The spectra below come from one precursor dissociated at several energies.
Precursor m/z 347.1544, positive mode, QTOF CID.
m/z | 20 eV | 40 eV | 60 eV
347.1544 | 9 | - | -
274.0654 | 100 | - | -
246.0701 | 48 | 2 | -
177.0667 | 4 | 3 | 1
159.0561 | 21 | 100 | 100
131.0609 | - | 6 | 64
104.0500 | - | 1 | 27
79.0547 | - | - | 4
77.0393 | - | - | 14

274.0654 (C13H12N3O2S+) is most intense at low collision energy but is overtaken by 159.0561 (C9H7N2O+) at high collision energy.
Note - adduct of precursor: [M+H]+. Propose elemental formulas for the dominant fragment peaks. 274.0654 C13H12N3O2S+, 246.0701 C12H12N3OS+, 159.0561 C9H7N2O+, 131.0609 C8H7N2+. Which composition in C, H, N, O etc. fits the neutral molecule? C17H22N4O2S. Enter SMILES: CCC(C)NC(=O)C1CSCN1C(=O)c1cn2ccc(C)cc2n1.
